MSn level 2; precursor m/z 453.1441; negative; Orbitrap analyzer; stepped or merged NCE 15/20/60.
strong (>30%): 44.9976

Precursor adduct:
[M+HCOO]-
Q: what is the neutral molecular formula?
C18H24N4O5S
What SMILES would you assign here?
C1CC(c2nn(Cc3ccc(C(=O)OC)cc3)c(=O)n2C)CCN1S(C)(=O)=O
